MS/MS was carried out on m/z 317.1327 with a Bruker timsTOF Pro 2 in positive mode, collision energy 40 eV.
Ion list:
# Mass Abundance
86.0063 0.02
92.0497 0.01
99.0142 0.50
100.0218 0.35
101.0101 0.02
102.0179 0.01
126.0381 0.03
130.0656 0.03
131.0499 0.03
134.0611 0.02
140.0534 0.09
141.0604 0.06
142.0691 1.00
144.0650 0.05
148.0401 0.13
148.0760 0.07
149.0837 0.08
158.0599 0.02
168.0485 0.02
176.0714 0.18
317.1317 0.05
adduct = [M+H]+
formula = C17H20N2O2S
smiles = CC(C)Cc1ncc(C(=O)N2CCCc3cccc(O)c32)s1
